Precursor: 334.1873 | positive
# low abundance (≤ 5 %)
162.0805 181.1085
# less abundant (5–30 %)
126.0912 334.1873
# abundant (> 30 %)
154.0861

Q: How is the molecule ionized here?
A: [M+H]+
Q: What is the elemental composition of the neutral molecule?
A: C16H23N5O3
Q: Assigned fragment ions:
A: 154.0861 C8H12NO2+, 126.0912 C7H12NO+
Q: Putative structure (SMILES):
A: O=C(CN1CCCCCC1=O)NC1CCN(c2ncc[nH]c2=O)C1
Q: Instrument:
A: Orbitrap ID-X
Q: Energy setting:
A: NCE 20
